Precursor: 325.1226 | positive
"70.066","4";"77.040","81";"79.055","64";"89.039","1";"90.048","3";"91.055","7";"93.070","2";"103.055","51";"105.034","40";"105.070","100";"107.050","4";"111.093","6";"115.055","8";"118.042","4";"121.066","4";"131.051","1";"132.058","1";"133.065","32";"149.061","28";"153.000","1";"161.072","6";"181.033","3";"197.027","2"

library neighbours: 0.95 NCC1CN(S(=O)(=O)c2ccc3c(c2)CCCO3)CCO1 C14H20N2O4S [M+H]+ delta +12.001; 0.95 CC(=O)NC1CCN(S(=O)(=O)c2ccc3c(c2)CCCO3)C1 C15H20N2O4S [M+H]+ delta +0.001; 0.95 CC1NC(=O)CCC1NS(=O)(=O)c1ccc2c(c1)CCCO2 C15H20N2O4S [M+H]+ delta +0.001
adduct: [M+H]+
neutral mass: 324.1144
formula: C15H20N2O4S
precursor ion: C15H21N2O4S+
fragments: 133.065 C9H9O+, 115.055 C9H7+, 105.070 C8H9+, 105.034 C7H5O+, 103.055 C8H7+, 91.055 C7H7+, 79.055 C6H7+, 77.040 C6H5+
diagnostic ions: 91.055 = benzyl/tropylium; 77.040 = phenyl
groups: lactam; sulfonamide; benzene ring
smiles: c1cc2c(cc1S(=O)(=O)N1CCNC(=O)CC1C)CCCO2
name: 1-(3,4-dihydro-2H-1-benzopyran-6-sulfonyl)-7-methyl-1,4-diazepan-5-one
instrument: Bruker timsTOF Pro 2
collision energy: 60 eV
